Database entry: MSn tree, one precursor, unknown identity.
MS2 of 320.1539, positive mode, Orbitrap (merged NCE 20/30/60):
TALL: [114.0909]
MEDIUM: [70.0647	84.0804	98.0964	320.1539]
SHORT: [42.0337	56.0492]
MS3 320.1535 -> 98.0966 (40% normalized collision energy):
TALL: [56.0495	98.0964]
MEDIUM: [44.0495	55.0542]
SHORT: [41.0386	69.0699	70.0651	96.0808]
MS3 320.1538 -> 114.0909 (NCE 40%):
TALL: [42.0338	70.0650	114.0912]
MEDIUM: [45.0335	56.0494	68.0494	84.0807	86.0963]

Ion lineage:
C15H22N5OS+ -(C9H10N4OS)-> C6H12N+
C15H22N5OS+ -(C9H10N4S)-> C6H12NO+
{"adduct": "[M+H]+", "formula": "C15H21N5OS", "smiles": "Cc1ccc(-c2nnc(SCCN3CCOCC3)n2N)cc1"}
